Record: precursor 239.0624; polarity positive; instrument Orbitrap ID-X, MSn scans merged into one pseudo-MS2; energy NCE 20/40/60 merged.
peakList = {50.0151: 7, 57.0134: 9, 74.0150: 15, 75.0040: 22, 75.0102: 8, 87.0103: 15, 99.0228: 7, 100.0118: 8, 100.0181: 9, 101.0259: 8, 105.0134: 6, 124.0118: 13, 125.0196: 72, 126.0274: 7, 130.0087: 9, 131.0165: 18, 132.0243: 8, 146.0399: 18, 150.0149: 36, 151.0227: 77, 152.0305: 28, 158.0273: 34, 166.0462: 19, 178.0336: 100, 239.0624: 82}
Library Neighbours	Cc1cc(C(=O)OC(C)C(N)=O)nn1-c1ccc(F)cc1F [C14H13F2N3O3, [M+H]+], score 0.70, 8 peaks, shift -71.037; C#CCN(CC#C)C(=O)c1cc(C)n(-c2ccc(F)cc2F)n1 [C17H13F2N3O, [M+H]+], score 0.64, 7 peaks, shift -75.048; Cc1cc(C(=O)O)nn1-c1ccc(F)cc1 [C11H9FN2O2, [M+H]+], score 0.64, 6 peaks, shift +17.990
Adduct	[M+H]+
Formula	C11H8F2N2O2
Precursor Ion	C11H9F2N2O2+
Smiles	C(=O)(O)c1cc(C)n(-c2ccc(F)cc2F)n1
